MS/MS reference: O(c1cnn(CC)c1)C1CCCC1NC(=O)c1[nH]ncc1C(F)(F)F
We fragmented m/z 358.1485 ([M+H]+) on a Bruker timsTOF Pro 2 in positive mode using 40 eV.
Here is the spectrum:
84.081 36
85.040 3
113.071 20
120.020 11
140.026 4
143.006 4
159.056 3
160.032 24
163.012 100
180.038 3
186.067 8
206.073 15
226.080 12
246.085 4
Collision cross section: 176.6
